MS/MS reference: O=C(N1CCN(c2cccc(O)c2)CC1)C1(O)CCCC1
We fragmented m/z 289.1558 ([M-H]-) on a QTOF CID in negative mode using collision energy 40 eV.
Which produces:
177.1018:100[C10H13N2O-] 177.0941:15 83.0499:10[C5H7O-] 120.0430:9[C7H6NO-]
Ion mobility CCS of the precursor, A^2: 178.4
